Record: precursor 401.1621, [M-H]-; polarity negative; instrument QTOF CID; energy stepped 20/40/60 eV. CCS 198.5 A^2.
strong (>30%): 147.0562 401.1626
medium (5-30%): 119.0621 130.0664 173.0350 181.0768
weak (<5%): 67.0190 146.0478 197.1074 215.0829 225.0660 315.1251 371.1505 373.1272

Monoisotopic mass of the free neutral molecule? 402.1692. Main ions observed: 181.0768 C12H9N2-, 173.0350 C9H5N2O2-, 147.0562 C8H7N2O-, 130.0664 C9H8N-, 119.0621 C7H7N2-. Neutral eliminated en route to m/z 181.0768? C11H12N2O3. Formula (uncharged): C23H22N4O3. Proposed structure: Cc1ccccc1-n1nccc1C1OCCC1C(=O)Nc1ccc2c(c1)CC(=O)N2.
